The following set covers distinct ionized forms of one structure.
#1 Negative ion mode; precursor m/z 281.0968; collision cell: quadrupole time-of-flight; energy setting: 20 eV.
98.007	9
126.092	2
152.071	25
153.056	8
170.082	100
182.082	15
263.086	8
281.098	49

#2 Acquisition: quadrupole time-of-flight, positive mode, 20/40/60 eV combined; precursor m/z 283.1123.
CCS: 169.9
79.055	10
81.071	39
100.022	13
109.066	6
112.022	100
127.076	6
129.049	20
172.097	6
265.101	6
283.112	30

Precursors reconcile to 282.1041 from 281.0968 as [M-H]-, 282.1050 from 283.1123 as [M+H]+.
Proposed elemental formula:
C13H18N2O3S
Identify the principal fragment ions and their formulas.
from the [M-H]- precursor, 263.086 C13H15N2O2S-; 182.082 C9H12NO3-; 170.082 C8H12NO3-; 152.071 C8H10NO2-; 98.007 C4H4NS-
Assigned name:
(1r,4r)-4-{[2-(1,3-thiazol-2-yl)ethyl]carbamoyl}cyclohexane-1-carboxylic acid
What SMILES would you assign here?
O=C(O)C1CCC(C(=O)NCCc2nccs2)CC1
